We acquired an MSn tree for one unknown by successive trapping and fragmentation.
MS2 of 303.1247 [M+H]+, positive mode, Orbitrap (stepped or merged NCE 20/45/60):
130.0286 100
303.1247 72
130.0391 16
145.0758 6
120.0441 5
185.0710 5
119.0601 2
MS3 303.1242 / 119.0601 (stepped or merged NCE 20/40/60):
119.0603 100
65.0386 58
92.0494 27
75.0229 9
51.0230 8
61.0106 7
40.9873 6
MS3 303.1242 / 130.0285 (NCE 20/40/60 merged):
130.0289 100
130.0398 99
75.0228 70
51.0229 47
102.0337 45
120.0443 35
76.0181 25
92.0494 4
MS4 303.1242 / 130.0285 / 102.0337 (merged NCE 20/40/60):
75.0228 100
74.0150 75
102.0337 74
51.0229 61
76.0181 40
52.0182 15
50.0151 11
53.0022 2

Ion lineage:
C18H15N4O+, minus C11H8N2O gives C7H7N2+
C18H15N4O+, minus C10H11N3 gives C8H4NO+, minus CO gives C7H4N+
{"formula": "C18H14N4O", "smiles": "N#Cc1cccc(C(=O)N2CC(n3cnc4ccccc43)C2)c1"}
